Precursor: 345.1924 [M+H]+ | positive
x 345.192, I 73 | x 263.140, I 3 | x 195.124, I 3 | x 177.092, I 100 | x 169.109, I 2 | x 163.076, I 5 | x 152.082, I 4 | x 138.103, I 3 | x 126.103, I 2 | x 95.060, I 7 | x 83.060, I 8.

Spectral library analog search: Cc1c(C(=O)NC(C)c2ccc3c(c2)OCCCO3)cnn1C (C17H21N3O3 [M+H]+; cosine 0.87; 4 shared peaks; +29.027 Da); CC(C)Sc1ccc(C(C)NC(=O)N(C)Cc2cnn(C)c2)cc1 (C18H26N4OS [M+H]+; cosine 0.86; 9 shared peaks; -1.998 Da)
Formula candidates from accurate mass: C18H24N4O3 (+0.8 ppm), C18H32O2S2 (+2.2 ppm), C13H30F2N4S2 (-8.3 ppm), C14H20N10O (+8.6 ppm); 44 CHNOPSFCl formulas within 10 ppm
What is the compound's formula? C18H24N4O3
Top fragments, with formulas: 177.092 C11H13O2+, 163.076 C10H11O2+, 152.082 C7H10N3O+, 95.060 C5H7N2+, 83.060 C4H7N2+
Which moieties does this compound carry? urea; benzene ring; pyrazole
What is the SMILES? O=C(NC(C)c1ccc2c(c1)OCCCO2)N(C)Cc1cnn(C)c1
Which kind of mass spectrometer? Bruker timsTOF Pro 2
CE: 20 eV
Collision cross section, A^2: 173.1
